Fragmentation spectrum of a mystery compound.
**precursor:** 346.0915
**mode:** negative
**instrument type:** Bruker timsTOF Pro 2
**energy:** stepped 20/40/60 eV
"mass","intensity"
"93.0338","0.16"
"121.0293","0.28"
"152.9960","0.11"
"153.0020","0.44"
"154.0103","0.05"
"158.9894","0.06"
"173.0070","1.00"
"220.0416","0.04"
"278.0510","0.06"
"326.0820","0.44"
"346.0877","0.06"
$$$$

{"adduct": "[M-H]-", "precursor_ion": "C18H17FNO3S-", "fragments": "326.0820 C18H16NO3S-; 93.0338 C6H5O-", "formula": "C18H18FNO3S", "rdbe": "10", "smiles": "O=C(CS(=O)(=O)c1ccccc1F)NC(c1ccccc1)C1CC1"}
